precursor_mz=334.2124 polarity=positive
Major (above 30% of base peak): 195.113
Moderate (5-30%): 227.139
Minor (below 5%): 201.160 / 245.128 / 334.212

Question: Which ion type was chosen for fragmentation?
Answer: [M+H]+
Question: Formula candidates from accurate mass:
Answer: C18H27N3O3 (-0.4 ppm), C13H28ClN7O (+2.2 ppm), C12H28N7O2P (+2.7 ppm), C15H28FN3O4 (-3.8 ppm), C11H24FN9O2 (+4.3 ppm); 9 CHNOPSFCl formulas within 5 ppm
Question: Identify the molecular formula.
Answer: C18H27N3O3
Question: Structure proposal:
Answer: COCC(C)NC(=O)C1CCCN(C(=O)Nc2cccc(C)c2)C1
Question: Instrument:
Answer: Orbitrap ID-X
Question: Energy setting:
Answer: NCE 20
